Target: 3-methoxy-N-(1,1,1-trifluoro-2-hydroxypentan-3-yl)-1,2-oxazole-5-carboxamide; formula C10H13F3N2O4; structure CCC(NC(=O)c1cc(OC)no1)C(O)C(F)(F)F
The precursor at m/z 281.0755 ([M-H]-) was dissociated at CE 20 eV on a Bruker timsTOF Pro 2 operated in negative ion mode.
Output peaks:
mz:66.000 ab:8
mz:68.996 ab:3 (CF3-)
mz:112.040 ab:22 (C5H6NO2-)
mz:182.044 ab:12 (C6H7F3NO2-)
mz:211.073 ab:100 (C9H11N2O4-)
mz:281.077 ab:15 (C10H12F3N2O4-)
CCS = 156.3
